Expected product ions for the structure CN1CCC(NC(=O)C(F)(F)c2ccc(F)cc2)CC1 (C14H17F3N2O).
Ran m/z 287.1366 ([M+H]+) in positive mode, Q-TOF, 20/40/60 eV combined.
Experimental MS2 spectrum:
93.0584=2, 96.0819=11, 98.0976=24, 108.0818=9, 125.1083=53, 247.1249=2,
267.1316=6, 287.1373=100
